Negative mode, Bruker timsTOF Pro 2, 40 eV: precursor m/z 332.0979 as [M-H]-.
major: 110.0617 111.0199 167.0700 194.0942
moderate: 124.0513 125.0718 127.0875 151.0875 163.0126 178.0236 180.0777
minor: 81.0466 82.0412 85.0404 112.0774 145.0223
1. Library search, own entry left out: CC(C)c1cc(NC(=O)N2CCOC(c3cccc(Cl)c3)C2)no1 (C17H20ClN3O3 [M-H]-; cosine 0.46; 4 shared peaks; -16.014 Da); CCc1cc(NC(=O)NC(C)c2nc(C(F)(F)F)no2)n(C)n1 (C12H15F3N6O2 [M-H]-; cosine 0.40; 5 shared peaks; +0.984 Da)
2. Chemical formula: C12H14F3N5O3
3. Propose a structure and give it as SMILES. CC(C)c1cc(NC(=O)NC(C)c2nc(C(F)(F)F)no2)no1
